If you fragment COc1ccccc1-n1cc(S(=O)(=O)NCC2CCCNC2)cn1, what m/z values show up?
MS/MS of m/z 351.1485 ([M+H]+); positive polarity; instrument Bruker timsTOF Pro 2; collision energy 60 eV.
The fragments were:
77.0397 25 C6H5+
79.0553 11 C6H7+
82.0663 13 C5H8N+
84.0820 9 C5H10N+
89.0394 6 C7H5+
91.0555 36 C7H7+
96.0816 13 C6H10N+
98.0975 9 C6H12N+
102.0474 32
106.0658 8
107.0500 26 C7H7O+
115.0553 61
120.0452 100
121.0527 38
129.0342 15
130.0413 10
134.0607 82
145.0654 7
160.0638 18 C9H8N2O+
173.0721 6 C10H9N2O+
